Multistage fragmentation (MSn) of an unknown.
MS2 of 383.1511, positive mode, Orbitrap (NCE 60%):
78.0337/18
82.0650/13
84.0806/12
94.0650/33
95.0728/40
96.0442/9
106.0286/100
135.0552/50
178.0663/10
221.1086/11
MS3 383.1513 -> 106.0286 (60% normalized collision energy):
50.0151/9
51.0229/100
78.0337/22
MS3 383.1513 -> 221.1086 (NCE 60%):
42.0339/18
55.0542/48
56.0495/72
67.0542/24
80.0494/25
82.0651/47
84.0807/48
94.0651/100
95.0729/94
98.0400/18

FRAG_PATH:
C20H20FN4O3+ -(C14H16FN3O2)-> C6H4NO+
C20H20FN4O3+ -(C8H6N2O2)-> C12H14FN2O+
1. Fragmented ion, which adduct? [M+H]+
2. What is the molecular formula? C20H19FN4O3
3. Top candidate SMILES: O=C(NCC(=O)N1CCC(c2noc3cc(F)ccc23)CC1)c1cccnc1
